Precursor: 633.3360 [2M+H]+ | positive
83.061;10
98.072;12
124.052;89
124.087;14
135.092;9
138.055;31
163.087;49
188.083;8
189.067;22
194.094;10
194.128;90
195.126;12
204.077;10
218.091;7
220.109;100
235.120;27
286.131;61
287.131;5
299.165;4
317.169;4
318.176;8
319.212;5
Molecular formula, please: C15H20N6O2
Detected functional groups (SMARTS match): amide, lactam, imidazole
Which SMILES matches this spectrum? CN1C(=O)CCC(C(=O)Nc2nccn2C)C1c1nccn1C
Assigned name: (2S,3S)-1-methyl-N,2-bis(1-methyl-1H-imidazol-2-yl)-6-oxopiperidine-3-carboxamide
Instrument: Bruker timsTOF Pro 2
CE: 60 eV
Collision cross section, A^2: 245.0
